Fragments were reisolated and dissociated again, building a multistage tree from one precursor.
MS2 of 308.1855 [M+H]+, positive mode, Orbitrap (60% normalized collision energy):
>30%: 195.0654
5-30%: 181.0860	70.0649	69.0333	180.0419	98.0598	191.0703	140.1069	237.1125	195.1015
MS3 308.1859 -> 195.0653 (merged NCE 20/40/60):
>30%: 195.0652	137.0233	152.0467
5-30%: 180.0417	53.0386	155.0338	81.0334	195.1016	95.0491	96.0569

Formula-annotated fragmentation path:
C17H26NO4+ -(C7H15N)-> C10H11O4+
Which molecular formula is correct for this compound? C17H25NO4
Classification: Organic oxygen compounds > Organooxygen compounds > Carbonyl compounds
Compound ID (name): Buflomedil
Give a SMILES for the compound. COc1cc(OC)c(C(=O)CCCN2CCCC2)c(OC)c1
